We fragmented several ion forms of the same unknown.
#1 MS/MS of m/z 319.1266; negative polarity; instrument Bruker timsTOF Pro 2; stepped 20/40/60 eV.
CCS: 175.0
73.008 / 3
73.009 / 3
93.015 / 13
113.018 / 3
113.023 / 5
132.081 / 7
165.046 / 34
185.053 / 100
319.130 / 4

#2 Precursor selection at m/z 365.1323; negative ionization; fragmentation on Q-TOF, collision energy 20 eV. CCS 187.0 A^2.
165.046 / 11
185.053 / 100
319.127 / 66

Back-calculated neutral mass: 320.1339 from 319.1266 as [M-H]-; 320.1341 from 365.1323 as [M+HCOO]-.
1. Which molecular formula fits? C17H18F2N2O2
2. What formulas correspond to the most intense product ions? from the [M+HCOO]- precursor, 319.127 C17H17F2N2O2-; 185.053 C8H7F2N2O-; 165.046 C8H6FN2O-
3. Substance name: 1-[(2,5-difluorophenyl)methyl]-3-[(2S)-1-hydroxy-3-phenylpropan-2-yl]urea
4. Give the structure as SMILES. O=C(NCc1cc(F)ccc1F)NC(CO)Cc1ccccc1
